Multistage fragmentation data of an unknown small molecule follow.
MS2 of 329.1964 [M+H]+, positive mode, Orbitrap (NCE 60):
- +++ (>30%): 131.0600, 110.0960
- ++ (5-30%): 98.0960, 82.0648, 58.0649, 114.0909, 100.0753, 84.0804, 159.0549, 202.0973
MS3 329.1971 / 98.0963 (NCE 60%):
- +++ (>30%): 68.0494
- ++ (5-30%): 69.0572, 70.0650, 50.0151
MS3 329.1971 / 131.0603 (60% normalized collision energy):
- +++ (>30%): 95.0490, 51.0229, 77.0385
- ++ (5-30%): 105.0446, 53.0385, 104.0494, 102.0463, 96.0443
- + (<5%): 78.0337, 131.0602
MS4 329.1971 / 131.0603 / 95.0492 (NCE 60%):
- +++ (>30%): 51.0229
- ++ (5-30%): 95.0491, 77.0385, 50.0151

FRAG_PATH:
C18H25N4O2+, minus C12H13N3O2 gives C6H12N+
C18H25N4O2+, minus C10H18N2O2 gives C8H7N2+
FORMULA: C18H24N4O2
SMILES: CCN1CCC2OCCN(C(=O)Cc3ccc4cn[nH]c4c3)C2C1
